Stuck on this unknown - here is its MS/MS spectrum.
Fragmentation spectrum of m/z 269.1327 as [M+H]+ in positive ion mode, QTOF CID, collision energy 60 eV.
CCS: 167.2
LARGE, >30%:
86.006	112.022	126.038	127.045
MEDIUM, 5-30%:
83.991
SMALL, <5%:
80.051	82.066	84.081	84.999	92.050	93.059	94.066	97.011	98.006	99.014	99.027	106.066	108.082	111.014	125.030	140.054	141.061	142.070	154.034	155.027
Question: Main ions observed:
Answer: 142.070 C7H12NS+, 127.045 C6H9NS+, 126.038 C6H8NS+, 94.066 C6H8N+, 93.059 C6H7N+, 86.006 C3H4NS+, 84.081 C5H10N+, 83.991 C3H2NS+
Question: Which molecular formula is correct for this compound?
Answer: C13H20N2O2S
Question: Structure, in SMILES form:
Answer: CC(C)(C)c1ncc(C(=O)NC2(CCO)CC2)s1
